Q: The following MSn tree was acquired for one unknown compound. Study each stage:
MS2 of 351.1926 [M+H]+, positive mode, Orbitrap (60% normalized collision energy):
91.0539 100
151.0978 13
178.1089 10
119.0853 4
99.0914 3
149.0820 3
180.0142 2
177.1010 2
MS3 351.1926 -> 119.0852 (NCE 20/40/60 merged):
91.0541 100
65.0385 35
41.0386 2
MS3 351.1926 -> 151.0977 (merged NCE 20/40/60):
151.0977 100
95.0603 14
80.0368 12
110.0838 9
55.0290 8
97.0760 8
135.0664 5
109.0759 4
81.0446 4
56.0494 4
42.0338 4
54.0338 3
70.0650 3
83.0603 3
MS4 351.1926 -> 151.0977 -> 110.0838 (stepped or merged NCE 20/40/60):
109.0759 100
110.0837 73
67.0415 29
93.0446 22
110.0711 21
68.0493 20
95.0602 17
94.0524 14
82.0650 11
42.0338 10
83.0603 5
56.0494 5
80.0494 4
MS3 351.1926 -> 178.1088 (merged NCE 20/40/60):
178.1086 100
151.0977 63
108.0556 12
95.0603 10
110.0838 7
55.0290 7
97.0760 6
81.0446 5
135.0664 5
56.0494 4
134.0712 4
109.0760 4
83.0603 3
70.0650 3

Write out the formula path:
C19H23N6O+ -(C10H12N6O)-> C9H11+
Identify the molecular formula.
C19H22N6O
SMILES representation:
CCC(C(=O)Nc1cnn(-c2ncc(N(C)C)cn2)c1)c1ccccc1
